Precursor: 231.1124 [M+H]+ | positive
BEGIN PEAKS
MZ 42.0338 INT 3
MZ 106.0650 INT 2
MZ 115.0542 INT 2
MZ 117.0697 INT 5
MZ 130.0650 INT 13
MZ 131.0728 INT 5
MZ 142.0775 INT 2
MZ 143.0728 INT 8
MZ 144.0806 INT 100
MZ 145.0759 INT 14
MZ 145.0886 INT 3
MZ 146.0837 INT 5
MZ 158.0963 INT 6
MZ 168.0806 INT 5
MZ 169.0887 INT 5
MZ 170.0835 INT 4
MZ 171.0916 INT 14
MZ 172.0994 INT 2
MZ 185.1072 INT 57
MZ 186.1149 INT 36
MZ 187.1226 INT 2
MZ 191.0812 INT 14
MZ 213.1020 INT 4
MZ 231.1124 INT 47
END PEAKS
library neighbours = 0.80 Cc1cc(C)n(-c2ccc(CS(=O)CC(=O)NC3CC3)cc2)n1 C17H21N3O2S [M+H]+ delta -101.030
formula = C13H14N2O2
fragments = 186.1149 C12H14N2+; 185.1072 C12H13N2+; 171.0916 C11H11N2+; 169.0887 C12H11N+; 168.0806 C12H10N+
smiles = c1cc(CC(=O)O)ccc1-n1nc(C)cc1C
instrument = Orbitrap ID-X
collision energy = 45% (normalized)
